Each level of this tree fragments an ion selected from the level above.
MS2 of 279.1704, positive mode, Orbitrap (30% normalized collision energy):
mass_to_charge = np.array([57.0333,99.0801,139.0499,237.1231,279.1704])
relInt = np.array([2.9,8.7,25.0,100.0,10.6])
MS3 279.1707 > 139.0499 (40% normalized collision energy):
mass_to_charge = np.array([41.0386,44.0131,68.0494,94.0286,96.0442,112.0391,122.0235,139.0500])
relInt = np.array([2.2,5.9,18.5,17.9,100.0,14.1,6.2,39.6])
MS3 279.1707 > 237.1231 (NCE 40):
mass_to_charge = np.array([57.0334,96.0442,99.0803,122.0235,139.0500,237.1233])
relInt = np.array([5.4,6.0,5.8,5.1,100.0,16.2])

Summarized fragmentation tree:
C15H23N2O3+ -(C9H16O)-> C6H7N2O2+
C15H23N2O3+ -(C3H6)-> C12H17N2O3+
By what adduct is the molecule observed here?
[M+H]+
Formula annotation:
C15H22N2O3
What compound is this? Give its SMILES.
CC(C)Oc1cncc(C(=O)NC2(C)CCCOC2)c1
